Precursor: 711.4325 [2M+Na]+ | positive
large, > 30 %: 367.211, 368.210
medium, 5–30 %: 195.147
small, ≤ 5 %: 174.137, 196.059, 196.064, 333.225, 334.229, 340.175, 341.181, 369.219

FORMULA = C19H28N4O2
FRAGMENTS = 367.211 C19H28N4NaO2+, 195.147 C9H20N2NaO+
SMILES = Cc1cccn2cc(CC(=O)N(CCN(C)C)CC3CCCO3)nc12
INSTRUMENT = Bruker timsTOF Pro 2
COLLISION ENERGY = 40 eV
CCS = 270.1
